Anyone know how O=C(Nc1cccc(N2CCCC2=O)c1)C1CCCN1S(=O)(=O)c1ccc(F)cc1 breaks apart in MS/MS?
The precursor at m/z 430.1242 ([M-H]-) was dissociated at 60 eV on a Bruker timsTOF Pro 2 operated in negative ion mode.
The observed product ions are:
175.088[31] | 174.001[7] | 158.992[52] | 111.025[4] | 110.042[3] | 95.030[100]
